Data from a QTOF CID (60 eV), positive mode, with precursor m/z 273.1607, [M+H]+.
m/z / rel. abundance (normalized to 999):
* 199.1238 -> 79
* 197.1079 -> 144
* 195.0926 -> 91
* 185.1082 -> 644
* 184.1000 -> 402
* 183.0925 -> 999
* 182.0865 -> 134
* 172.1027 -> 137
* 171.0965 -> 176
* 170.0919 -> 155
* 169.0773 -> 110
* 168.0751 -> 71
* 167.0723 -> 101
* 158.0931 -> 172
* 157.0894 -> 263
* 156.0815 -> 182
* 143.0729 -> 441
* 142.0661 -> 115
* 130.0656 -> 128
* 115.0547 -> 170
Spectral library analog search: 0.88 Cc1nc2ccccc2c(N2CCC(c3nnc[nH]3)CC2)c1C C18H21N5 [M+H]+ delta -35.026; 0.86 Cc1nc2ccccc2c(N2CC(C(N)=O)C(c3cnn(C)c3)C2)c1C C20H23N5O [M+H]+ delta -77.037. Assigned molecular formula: C16H20N2O2. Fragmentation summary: 185.1082 C12H13N2+; 184.1000 C12H12N2+; 183.0925 C12H11N2+; 157.0894 C11H11N+; 143.0729 C10H9N+. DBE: 8. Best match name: [4-(2,3-dimethylquinolin-4-yl)morpholin-2-yl]methanol. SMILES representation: Cc1nc2ccccc2c(N2CCOC(CO)C2)c1C.
